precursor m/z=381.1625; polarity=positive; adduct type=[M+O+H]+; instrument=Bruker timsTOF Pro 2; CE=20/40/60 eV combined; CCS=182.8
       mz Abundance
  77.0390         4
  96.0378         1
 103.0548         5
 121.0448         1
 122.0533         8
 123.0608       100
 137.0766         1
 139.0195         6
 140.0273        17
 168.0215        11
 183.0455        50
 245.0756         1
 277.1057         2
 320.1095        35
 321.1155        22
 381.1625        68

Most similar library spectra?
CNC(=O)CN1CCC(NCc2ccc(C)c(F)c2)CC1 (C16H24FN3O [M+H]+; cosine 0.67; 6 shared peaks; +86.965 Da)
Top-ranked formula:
C19H22F2N2O3
Main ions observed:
321.1155 C17H17F2NO3+, 320.1095 C17H16F2NO3+, 183.0455 C9H8FO3+, 168.0215 C8H5FO3+, 140.0273 C7H5FO2+, 139.0195 C7H4FO2+, 123.0608 C8H8F+, 103.0548 C8H7+
SMILES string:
COc1ccc(F)c(C(=O)NCc2ccc(F)c(CN(C)C)c2)c1OC
Proposed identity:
N-({3-[(dimethylamino)methyl]-4-fluorophenyl}methyl)-6-fluoro-2,3-dimethoxybenzamide
